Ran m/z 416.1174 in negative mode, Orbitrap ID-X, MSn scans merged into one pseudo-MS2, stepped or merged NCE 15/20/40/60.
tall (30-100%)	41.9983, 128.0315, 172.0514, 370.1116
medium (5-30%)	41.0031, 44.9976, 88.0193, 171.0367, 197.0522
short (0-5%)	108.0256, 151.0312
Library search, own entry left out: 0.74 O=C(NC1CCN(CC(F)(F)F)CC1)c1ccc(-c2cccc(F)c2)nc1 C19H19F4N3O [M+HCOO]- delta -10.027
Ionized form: [M+HCOO]-
Formula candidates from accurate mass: C18H15F2N5O2 (-0.5 ppm), C10H17ClF3N9O (-1.3 ppm), C12H25N3O6S2 (+1.9 ppm), C13H27ClN3O3PS (-2.0 ppm); 52 CHNOPSFCl formulas within 5 ppm
Suggest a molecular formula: C18H15F2N5O2
Which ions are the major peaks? 370.1116 C18H14F2N5O2-, 172.0514 C9H6N3O-, 128.0315 C6H4F2N-, 41.9983 CNO-, 41.0031 C2HO-
Canonical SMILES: c1ccncc1-c1ccc(=O)n(CCNC(=O)Nc2ccc(F)cc2F)n1
